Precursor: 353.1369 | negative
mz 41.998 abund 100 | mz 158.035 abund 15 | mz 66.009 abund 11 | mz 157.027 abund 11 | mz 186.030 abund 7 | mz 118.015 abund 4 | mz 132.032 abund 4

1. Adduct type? [M-H]-
2. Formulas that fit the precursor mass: C25H22S (-0.1 ppm), C17H18N6O3 (+0.4 ppm), C13H23FN2O8 (+0.9 ppm), C15H20F2N6S (+1.0 ppm), C14H24F6OS (-2.9 ppm); 38 CHNOPSFCl formulas within 5 ppm
3. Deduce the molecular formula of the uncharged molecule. C17H18N6O3
4. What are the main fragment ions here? 158.035 C6H2N6-, 157.027 C6HN6-
5. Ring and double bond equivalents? 12
6. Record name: N-(1,3-benzodioxol-5-yl)-6-(3-methylpiperidin-1-yl)[1,2,5]oxadiazolo[3,4-b]pyrazin-5-amine
7. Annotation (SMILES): n1onc2nc(Nc3ccc4c(c3)OCO4)c(N3CCCC(C)C3)nc12
8. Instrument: Orbitrap ID-X
9. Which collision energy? NCE 60%
